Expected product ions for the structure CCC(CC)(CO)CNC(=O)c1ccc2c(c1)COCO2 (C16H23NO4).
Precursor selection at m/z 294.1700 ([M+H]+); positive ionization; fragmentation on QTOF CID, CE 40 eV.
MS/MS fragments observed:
LARGE (> 30 %): m/z 133.029
MEDIUM (5–30 %): m/z 163.039 / 77.039
SMALL (≤ 5 %): m/z 105.034
CCS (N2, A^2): 171.5
